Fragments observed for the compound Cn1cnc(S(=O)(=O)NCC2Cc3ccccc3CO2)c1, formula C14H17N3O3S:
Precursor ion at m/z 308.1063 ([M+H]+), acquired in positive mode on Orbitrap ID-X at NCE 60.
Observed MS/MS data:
30-100%: 42.0338 [C2H4N+], 117.0697 [C9H9+], 144.0806 [C10H10N+], 163.0171. 5-30%: 81.0445 [C4H5N2+], 83.0602 [C4H7N2+], 86.0057 [C3H4NS+], 91.0541 [C7H7+], 101.0166 [C3H5N2S+], 105.0697 [C8H9+], 109.0507, 113.0166, 115.0541 [C9H7+], 119.0854 [C9H11+], 128.0619 [C10H8+], 129.0116 [C4H5N2OS+], 129.0697 [C10H9+], 130.0650 [C9H8N+], 145.0283. 0-5%: 97.0395.
